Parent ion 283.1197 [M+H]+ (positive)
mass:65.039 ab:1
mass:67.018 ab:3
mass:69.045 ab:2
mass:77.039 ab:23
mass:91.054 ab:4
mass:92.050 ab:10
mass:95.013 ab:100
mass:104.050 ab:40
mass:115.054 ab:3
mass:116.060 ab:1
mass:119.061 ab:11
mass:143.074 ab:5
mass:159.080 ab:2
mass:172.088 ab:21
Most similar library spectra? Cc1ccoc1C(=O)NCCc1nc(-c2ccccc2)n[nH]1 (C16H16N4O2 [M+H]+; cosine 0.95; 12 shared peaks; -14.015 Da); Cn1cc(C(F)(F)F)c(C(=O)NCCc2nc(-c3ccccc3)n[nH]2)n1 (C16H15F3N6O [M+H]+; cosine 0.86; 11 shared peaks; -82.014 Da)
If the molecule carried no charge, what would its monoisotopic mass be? 282.1117
Molecular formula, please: C15H14N4O2
Top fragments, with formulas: 172.088 C10H10N3+, 95.013 C5H3O2+, 92.050 C6H6N+, 77.039 C6H5+
Rings/DBs: 11
Candidate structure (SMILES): O=C(NCCc1nc(-c2ccccc2)n[nH]1)c1ccco1
Which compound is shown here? N-[2-(3-phenyl-1H-1,2,4-triazol-5-yl)ethyl]furan-2-carboxamide
Instrument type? Bruker timsTOF Pro 2
Energy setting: 60 eV
CCS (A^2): 163.4
